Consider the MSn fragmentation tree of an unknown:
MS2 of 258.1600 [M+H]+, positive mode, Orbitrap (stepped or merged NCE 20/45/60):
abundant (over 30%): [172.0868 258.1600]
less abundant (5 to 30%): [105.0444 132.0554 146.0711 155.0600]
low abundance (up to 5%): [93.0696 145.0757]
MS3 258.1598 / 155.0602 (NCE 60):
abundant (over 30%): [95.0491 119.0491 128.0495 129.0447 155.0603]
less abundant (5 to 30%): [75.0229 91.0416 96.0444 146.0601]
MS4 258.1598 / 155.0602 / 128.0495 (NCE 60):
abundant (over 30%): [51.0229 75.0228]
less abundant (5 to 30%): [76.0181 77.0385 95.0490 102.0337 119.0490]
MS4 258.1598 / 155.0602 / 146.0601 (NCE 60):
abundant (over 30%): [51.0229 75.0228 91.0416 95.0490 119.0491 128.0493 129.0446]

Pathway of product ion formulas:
C15H20N3O+, minus C5H13NO gives C10H7N2+, minus CHN gives C9H6N+
1. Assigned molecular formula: C15H19N3O
2. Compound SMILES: N#Cc1cccnc1N1CCCC1C1CCCOC1
